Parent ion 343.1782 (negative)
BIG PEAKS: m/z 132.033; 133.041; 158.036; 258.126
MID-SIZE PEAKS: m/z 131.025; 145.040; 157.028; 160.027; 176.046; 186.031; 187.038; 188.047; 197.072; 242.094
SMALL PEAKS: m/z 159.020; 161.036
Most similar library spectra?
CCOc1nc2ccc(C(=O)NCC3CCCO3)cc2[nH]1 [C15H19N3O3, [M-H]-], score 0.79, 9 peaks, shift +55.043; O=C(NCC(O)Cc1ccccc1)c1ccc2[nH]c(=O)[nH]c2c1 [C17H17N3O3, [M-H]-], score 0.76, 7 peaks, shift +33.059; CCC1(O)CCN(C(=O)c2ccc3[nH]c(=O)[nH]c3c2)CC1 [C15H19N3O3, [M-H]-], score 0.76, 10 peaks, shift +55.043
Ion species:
[M-H]-
Calc. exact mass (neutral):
344.1848
Formulas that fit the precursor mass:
C13H27F3N4OS (-0.8 ppm), C18H24N4O3 (+1.8 ppm), C10H28N6O5S (+3.7 ppm), C13H22F2N8O (-8.7 ppm); 43 CHNOPSFCl formulas within 10 ppm
Elemental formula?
C18H24N4O3
Identify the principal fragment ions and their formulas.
258.126 C14H16N3O2-, 188.047 C9H6N3O2-, 186.031 C9H4N3O2-, 158.036 C8H4N3O-, 145.040 C8H5N2O-, 133.041 C7H5N2O-, 132.033 C7H4N2O-, 131.025 C7H3N2O-
What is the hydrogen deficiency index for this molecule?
9
Predicted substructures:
amide; lactam; benzene ring; imidazole
Canonical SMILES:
CCOc1nc2cc(C(=O)NC3C(=O)NCC3(CC)CC)ccc2[nH]1
Instrument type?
Bruker timsTOF Pro 2
Collision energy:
60 eV
CCS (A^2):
194.4
